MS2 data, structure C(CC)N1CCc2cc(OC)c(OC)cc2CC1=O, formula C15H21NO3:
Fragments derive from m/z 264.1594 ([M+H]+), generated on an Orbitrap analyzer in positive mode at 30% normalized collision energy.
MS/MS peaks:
264.160	98	C15H22NO3+
236.164	81	C14H22NO2+
205.087	8	C12H13O3+
179.106	60	C11H15O2+
177.091	33	C11H13O2+
165.091	50	C10H13O2+
164.083	8	C10H12O2+
91.054	8	C7H7+
72.080	100	C4H10N+
